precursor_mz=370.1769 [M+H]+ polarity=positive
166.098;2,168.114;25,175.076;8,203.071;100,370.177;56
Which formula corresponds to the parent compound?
C20H23N3O4
What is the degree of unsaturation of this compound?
11
Structure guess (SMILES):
C1CCC(c2nc(C)no2)CN1C(=O)C1CC1c1ccc2c(c1)OCCO2
Any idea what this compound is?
1-[2-(2,3-dihydro-1,4-benzodioxin-6-yl)cyclopropanecarbonyl]-3-(3-methyl-1,2,4-oxadiazol-5-yl)piperidine
MS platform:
Bruker timsTOF Pro 2
Energy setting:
20 eV
CCS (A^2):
190.4
